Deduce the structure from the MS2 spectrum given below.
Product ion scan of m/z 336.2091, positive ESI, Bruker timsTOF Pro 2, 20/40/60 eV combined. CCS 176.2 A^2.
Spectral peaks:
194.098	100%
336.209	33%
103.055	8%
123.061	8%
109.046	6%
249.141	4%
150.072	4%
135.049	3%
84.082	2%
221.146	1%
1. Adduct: [M+H]+
2. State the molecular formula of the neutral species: C18H26FN3O2
3. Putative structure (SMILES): CNC1CCCN(C(=O)C(c2cccc(F)c2)N2CCOCC2)C1
